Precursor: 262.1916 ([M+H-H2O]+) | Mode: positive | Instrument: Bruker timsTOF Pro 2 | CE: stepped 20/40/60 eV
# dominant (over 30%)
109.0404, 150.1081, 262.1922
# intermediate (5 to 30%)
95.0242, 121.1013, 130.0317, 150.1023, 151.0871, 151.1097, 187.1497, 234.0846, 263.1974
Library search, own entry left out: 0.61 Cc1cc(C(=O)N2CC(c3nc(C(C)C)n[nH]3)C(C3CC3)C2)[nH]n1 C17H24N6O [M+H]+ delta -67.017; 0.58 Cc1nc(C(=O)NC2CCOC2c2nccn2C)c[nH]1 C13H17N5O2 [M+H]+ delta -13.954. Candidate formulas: C15H25N3O2 (+0.8 ppm), C12H26FN3O3 (-3.3 ppm), C14H30ClNO2 (-5.8 ppm); 8 CHNOPSFCl formulas within 10 ppm. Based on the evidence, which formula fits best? C15H25N3O2. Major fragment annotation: 151.0871 C8H11N2O+; 150.1023 C8H12N3+; 109.0404 C5H5N2O+. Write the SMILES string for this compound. N(CC1(CCO)CCC1)C(=O)c1cc(C)n(C(C)C)n1.
